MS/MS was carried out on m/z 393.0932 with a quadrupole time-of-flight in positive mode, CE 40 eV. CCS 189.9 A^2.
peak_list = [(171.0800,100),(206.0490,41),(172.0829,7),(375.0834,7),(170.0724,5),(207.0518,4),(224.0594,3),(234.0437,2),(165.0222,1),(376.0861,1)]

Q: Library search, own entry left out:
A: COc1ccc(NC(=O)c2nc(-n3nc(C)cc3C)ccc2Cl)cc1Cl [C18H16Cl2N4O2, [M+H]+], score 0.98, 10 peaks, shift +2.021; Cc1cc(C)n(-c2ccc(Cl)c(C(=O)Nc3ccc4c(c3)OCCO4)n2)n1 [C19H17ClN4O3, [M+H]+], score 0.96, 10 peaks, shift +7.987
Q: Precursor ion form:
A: [M+H]+
Q: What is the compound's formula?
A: C18H15ClF2N4O2
Q: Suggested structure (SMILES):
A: COc1cc(F)c(NC(=O)c2nc(-n3nc(C)cc3C)ccc2Cl)cc1F
Q: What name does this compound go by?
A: 3-chloro-N-(2,5-difluoro-4-methoxyphenyl)-6-(3,5-dimethyl-1H-pyrazol-1-yl)pyridine-2-carboxamide
